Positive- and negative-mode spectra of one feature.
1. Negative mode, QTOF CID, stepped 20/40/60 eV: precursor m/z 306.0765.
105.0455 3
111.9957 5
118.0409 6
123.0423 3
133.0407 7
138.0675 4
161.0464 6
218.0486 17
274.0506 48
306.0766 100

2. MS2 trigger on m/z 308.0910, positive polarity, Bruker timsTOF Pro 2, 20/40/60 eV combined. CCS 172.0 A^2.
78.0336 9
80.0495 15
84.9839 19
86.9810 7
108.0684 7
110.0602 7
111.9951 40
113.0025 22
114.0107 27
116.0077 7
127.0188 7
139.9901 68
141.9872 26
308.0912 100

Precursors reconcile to 307.0838 from 306.0765 as [M-H]-; 307.0837 from 308.0910 as [M+H]+.
1. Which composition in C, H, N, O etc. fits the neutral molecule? C13H14ClN5O2
2. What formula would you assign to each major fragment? from the [M+H]+ precursor, 139.9901 C6H3ClNO+; 114.0107 C5H5ClN+; 111.9951 C5H3ClN+; 80.0495 C5H6N+; 78.0336 C5H4N+
3. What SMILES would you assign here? COC1CN(C(=O)c2ccncc2Cl)CC1c1c[nH]nn1
